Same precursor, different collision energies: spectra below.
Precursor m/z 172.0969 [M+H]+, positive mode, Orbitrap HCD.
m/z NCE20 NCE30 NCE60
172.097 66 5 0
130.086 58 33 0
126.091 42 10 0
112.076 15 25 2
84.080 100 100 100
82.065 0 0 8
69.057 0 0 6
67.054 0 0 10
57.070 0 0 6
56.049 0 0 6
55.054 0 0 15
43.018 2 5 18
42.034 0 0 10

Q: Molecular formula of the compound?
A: C8H13NO3
Q: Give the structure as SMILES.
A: CC(=O)N1CCC(C)(C(=O)O)C1
